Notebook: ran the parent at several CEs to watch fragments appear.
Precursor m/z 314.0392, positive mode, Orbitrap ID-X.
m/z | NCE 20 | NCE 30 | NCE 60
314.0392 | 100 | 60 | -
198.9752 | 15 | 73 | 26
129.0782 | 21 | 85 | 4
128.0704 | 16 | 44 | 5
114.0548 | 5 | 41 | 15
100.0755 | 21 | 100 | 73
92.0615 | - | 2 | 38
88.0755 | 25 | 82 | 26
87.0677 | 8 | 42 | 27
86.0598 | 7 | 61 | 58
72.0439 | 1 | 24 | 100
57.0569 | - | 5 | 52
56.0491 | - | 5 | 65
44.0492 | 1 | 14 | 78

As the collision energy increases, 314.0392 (C13H17BrNO3+) gives way to 72.0439 (C3H6NO+) as the dominant ion.
Adduct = [M+H]+
Fragments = 198.9752 C8H8BrO+, 129.0782 C6H11NO2+, 128.0704 C6H10NO2+, 114.0548 C5H8NO2+, 100.0755 C5H10NO+, 92.0615 C7H8+, 88.0755 C4H10NO+, 87.0677 C4H9NO+
Formula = C13H16BrNO3
Smiles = Cc1ccc(OCC(=O)N2CCOCC2)c(Br)c1
